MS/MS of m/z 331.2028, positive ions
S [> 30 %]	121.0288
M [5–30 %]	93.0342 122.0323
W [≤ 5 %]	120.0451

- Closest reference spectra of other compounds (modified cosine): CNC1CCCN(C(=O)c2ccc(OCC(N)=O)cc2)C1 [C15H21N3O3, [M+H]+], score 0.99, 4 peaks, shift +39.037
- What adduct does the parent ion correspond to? [M+H]+
- Neutral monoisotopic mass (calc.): 330.1943
- What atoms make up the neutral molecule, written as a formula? C19H26N2O3
- Main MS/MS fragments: 121.0288 C7H5O2+, 120.0451 C7H6NO+, 93.0342 C6H5O+
- Deduced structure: CC1CCC(N(C(=O)c2ccc(OCC(N)=O)cc2)C2CC2)CC1
- MS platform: Bruker timsTOF Pro 2
- Energy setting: 60 eV
- CCS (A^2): 183.8
